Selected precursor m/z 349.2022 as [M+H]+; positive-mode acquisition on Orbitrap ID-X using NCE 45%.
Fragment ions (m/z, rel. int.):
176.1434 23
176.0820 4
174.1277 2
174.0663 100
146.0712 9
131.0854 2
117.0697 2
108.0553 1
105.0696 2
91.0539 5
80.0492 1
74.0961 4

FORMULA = C21H24N4O
RDBE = 12
SMILES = Cc1nc2ccnn2c(C)c1C(=O)N1CCCC(c2ccccc2)CC1
